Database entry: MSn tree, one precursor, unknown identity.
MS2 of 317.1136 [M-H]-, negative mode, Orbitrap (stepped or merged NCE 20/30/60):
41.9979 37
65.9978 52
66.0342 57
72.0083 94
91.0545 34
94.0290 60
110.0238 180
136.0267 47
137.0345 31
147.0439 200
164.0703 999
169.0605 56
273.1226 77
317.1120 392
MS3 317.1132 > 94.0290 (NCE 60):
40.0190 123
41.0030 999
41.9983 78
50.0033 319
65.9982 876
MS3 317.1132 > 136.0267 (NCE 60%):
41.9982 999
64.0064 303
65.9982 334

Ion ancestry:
C16H17N2O5- -(C11H13NO4)-> C5H4NO-
Q: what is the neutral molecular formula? C16H18N2O5. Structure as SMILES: COc1cc(CCC(=O)NC(Cc2ccccc2)C(=O)O)on1.
